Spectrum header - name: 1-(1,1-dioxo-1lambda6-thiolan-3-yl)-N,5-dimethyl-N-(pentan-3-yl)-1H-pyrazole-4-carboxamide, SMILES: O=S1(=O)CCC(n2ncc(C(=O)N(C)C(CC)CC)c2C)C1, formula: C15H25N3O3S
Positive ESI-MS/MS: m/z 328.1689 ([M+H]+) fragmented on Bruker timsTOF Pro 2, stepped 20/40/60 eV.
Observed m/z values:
328.170 (100, C15H26N3O3S+), 258.091 (39, C10H16N3O3S+), 227.049 (23, C9H11N2O3S+), 140.083 (30, C6H10N3O+), 122.072 (7, C6H8N3+), 119.017 (65, C4H7O2S+), 109.040 (64, C5H5N2O+), 83.061 (14, C4H7N2+)
CCS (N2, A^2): 181.1
